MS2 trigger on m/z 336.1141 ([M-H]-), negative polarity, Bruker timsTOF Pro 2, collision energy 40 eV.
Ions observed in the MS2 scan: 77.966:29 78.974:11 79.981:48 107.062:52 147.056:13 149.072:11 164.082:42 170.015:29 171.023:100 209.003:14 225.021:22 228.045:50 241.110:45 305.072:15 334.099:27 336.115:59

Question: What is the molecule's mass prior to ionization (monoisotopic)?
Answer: 337.1209
Question: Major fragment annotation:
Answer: 228.045 C8H10N3O3S-, 171.023 C6H7N2O2S-, 107.062 C6H7N2-
Question: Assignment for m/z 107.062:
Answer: C6H7N2-
Question: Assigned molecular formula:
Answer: C14H19N5O3S
Question: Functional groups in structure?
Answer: amide, sulfonamide, pyridine, pyrazole
Question: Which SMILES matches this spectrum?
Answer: CCn1cc(CN(C)C(=O)c2cc(S(N)(=O)=O)cnc2C)cn1
